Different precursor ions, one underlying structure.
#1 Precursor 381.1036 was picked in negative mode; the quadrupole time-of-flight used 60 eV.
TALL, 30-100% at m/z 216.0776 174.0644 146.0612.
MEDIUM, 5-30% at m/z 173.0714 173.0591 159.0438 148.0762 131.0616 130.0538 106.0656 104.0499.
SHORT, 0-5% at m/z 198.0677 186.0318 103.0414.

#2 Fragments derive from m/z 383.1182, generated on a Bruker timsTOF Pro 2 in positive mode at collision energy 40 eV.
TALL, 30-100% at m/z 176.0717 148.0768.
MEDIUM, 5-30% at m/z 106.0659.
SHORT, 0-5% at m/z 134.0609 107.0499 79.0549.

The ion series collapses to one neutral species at 382.1109 from 381.1036 as [M-H]-; 382.1109 from 383.1182 as [M+H]+.
{"formula": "C19H18N4O3S", "fragments": "from the [M+H]+ precursor, 176.0717 C10H10NO2+; 148.0768 C9H10NO+; 107.0499 C7H7O+; 106.0659 C7H8N+", "smiles": "COc1ccc(-c2nsc(NC(=O)c3cc(NC(C)=O)ccc3C)n2)cc1"}
